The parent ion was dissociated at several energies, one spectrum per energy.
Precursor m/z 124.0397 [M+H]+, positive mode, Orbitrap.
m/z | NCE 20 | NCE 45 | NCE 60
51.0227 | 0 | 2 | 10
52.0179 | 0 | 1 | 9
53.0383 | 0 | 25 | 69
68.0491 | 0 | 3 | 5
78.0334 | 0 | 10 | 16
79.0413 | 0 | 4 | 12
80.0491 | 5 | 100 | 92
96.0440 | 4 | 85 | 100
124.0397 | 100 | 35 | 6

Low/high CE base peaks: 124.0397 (C6H6NO2+) / 96.0440 (C5H6NO+).
{"fragments": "96.0440 C5H6NO+; 80.0491 C5H6N+; 79.0413 C5H5N+; 78.0334 C5H4N+", "formula": "C6H5NO2", "class": "Pyridines and derivatives / Pyridinecarboxylic acids and derivatives", "smiles": "O=C(O)c1cccnc1", "name": "nicotinic acid", "reported_from": "Homo sapiens, Angelica sinensis, Pisum sativum, Euphorbia lancifolia, among others"}
